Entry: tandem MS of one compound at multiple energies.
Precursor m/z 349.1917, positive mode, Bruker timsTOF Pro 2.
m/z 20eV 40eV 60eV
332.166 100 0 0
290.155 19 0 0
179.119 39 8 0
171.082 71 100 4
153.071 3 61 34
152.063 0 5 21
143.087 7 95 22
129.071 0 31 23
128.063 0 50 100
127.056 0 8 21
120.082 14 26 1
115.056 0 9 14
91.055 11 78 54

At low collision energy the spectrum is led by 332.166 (C22H22NO2+); at high energy, 128.063 (C10H8+) takes over.
Question: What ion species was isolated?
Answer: [M+H]+
Question: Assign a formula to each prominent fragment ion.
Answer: 332.166 C22H22NO2+, 290.155 C20H20NO+, 179.119 C10H15N2O+, 171.082 C12H11O+, 153.071 C12H9+, 152.063 C12H8+, 143.087 C11H11+, 129.071 C10H9+
Question: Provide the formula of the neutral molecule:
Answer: C22H24N2O2
Question: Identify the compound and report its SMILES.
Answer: NC(=O)CCN(Cc1ccccc1)C(=O)C1CC12CCc1ccccc12
Question: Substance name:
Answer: 3-(N-benzyl-1-{2',3'-dihydrospiro[cyclopropane-1,1'-inden]-3-yl}formamido)propanamide
